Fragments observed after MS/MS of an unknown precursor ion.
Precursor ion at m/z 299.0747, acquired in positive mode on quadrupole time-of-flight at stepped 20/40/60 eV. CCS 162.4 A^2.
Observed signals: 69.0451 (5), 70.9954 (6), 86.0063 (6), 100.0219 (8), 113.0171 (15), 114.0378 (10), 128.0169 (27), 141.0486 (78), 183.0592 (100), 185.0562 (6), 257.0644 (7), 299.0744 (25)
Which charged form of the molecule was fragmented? [M+H]+. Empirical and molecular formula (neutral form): C10H14N6OS2. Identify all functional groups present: amide, aniline nitrogen, thioether, thiazole. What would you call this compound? N-(4-{[(5-amino-4H-1,2,4-triazol-3-yl)sulfanyl]methyl}-1,3-thiazol-2-yl)-N-ethylacetamide. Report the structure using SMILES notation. CCN(C(C)=O)c1nc(CSc2nnc(N)[nH]2)cs1.
